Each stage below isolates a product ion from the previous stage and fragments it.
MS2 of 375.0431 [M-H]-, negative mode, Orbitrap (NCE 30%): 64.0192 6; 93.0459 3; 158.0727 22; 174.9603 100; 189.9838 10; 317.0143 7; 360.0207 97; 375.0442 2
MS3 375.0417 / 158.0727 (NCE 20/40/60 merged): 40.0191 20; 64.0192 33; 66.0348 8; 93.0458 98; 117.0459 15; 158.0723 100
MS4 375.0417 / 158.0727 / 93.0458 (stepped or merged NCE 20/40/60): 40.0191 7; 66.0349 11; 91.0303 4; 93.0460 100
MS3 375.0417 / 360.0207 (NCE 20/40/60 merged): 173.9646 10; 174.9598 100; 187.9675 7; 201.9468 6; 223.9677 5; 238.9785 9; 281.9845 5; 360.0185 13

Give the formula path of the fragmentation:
C17H13Cl2N4O2-, minus C8H5Cl2NO2 gives C9H8N3-, minus C4H3N gives C5H5N2-
C17H13Cl2N4O2-, minus CH3 gives C16H10Cl2N4O2-
Question: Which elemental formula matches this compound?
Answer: C17H14Cl2N4O2
Question: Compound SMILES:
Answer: c1ccnc(-n2ncc(C(=O)Nc3cc(Cl)c(OC)c(Cl)c3)c2C)c1
